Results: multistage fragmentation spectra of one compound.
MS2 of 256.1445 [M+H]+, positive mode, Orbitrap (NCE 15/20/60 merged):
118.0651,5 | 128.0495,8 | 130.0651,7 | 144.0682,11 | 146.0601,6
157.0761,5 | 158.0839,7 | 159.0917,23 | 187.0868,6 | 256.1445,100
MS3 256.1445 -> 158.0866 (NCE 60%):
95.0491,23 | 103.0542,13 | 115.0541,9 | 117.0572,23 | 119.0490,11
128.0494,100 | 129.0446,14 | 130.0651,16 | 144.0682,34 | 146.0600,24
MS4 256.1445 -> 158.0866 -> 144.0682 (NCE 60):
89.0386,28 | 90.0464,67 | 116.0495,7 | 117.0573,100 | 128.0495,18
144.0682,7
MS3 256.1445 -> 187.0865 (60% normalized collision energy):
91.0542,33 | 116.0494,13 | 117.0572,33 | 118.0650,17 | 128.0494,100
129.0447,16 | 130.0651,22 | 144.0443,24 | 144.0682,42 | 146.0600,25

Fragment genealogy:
C15H18N3O+ -(C4H7N)-> C11H11N2O+
formula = C15H17N3O
smiles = CNc1cc(C(=O)N2CCCC2)c2ccccc2n1
